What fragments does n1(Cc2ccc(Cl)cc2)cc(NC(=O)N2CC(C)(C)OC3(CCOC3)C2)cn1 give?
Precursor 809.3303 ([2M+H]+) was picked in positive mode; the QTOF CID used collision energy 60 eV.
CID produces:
MEDIUM, 5 to 30% | 83.0494 [C5H7O+],84.0806 [C5H10N+]
TALL, over 30% | 125.0156 [C7H6Cl+],154.1228 [C9H16NO+],172.1339 [C9H18NO2+],405.1692 [C20H26ClN4O3+]
